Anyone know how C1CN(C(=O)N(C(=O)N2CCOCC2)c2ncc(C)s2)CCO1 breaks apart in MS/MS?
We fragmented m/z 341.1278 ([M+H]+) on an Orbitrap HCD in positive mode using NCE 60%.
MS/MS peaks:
Mz = { 42.0336,60.0440,70.0283,86.0596,114.0545,139.0321,210.0695 };
y = { 0.102,0.023,1.000,0.022,0.396,0.038,0.067 };
